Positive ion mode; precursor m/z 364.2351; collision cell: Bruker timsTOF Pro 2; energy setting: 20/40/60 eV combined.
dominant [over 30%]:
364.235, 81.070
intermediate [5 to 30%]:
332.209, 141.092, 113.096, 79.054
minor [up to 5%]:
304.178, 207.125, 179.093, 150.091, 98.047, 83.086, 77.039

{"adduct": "[M+H]+", "formula": "C18H29N5O3", "groups": "amide; methoxy; tertiary amine; aniline nitrogen; pyrrolidine; pyrimidine", "smiles": "COCCC1(C(=O)N2CCC(N(C)Cc3cc(=O)[nH]c(N)n3)C2)CCC1"}
